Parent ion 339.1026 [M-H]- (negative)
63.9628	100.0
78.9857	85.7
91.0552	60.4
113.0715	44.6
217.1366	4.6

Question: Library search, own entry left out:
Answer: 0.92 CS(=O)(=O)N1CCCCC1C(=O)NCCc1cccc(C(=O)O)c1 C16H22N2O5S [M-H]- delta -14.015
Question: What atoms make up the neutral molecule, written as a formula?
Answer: C15H20N2O5S
Question: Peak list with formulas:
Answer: 217.1366 C13H17N2O-; 113.0715 C5H9N2O-; 91.0552 C7H7-; 78.9857 CH3O2S-; 63.9628 O2S-
Question: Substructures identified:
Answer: carboxylic acid; amide; sulfonamide; benzene ring; pyrrolidine
Question: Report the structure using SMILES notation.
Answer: CS(=O)(=O)N1CCCC1C(=O)NCCc1cccc(C(=O)O)c1
Question: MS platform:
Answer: Bruker timsTOF Pro 2
Question: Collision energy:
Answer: 60 eV
Question: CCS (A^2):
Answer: 173.7
